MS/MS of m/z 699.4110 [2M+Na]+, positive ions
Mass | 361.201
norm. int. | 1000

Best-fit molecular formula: C20H26N4O. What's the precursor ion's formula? C40H52N8NaO2+. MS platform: Bruker timsTOF Pro 2. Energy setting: 40 eV. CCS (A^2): 272.9.
